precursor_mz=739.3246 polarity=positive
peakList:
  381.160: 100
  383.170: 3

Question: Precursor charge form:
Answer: [2M+Na]+
Question: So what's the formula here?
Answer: C20H23FN2O3
Question: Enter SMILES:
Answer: COc1ccc2c(c1)CCN(C(=O)NCc1ccc(OC)c(F)c1)CC2
Question: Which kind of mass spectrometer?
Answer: Bruker timsTOF Pro 2
Question: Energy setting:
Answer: 60 eV
Question: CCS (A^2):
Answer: 250.5
